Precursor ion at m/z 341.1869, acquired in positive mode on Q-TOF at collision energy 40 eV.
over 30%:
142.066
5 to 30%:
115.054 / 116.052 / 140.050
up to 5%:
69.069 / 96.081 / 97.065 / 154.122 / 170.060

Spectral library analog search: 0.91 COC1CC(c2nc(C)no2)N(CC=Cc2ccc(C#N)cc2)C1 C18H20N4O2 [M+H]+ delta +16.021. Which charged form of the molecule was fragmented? [M+H]+. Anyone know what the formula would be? C20H24N2O3. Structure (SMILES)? CC1CN(C(=O)C2(c3ccc(C#N)cc3)CC2)CC2(CCOCC2)O1.
